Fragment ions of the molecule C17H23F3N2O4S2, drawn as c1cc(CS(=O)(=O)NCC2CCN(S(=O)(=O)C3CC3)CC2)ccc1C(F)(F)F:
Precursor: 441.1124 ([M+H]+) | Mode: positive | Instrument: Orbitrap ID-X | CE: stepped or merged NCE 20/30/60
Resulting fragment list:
>30%: 159.042 202.090
5-30%: 96.081 109.045 138.128 200.074 217.101 357.146 377.151 441.114
<5%: 69.070 98.096
